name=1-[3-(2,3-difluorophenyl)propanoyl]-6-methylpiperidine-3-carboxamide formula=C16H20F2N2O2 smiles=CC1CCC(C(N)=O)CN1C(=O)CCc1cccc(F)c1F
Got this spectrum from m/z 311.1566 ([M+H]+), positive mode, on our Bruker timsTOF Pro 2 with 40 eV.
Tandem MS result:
# mass/charge,rel. int.,annotation
70.065,2,C4H8N+
81.070,8,C6H9+
97.065,3,C6H9O+
98.097,100,C6H12N+
101.039,5,C8H5+
114.092,17,C6H12NO+
121.045,6,
126.092,89,C7H12NO+
127.036,4,C7H5F2+
141.051,63,C8H7F2+
143.118,18,C7H15N2O+
266.135,4,C15H18F2NO+
CCS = 162.8
